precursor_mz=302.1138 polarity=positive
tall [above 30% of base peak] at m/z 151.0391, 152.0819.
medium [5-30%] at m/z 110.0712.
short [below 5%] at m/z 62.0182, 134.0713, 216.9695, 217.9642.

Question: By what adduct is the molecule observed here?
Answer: [M+H]+
Question: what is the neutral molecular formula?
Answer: C15H15N3O4
Question: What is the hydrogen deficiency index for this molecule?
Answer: 10
Question: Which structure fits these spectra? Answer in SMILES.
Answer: O(C)c1ccc(Oc2ncccc2NC(C)=O)c(C(N)=O)c1
Question: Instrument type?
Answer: Orbitrap ID-X
Question: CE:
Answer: NCE 30%
